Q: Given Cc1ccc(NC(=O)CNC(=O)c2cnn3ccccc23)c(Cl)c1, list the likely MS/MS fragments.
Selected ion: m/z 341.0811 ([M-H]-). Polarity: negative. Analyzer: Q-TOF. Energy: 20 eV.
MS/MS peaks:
>30%: [140.0275 [C7H7ClN-] / 200.0470 [C10H6N3O2-] / 341.0815 [C17H14ClN4O2-]]
5-30%: [117.0454 [C7H5N2-] / 173.0353 [C9H5N2O2-] / 223.0283 [C10H8ClN2O2-]]
<5%: [172.0515 [C9H6N3O-]]
Collision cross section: 181.9
